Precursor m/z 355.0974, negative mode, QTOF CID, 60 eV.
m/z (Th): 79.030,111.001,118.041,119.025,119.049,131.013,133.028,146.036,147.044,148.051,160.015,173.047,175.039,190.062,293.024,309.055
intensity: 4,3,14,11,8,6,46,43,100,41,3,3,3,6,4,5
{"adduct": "[M-H]-", "precursor_ion": "C18H16ClN4O2-", "formula": "C18H17ClN4O2", "smiles": "Cn1ncc2c(O)c(C(=O)N3CCCC3c3ccc(Cl)cc3)cnc21"}
